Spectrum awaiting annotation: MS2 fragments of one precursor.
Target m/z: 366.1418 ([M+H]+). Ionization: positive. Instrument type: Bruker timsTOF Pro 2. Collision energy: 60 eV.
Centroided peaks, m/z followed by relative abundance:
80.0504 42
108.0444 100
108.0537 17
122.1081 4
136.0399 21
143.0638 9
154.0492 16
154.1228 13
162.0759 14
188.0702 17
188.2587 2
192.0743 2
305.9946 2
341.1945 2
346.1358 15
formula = C18H18F3N3O2
smiles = c1(C(F)(F)F)ccc(N2CCN(C(=O)c3cc(C)nc(O)c3)CC2)cc1
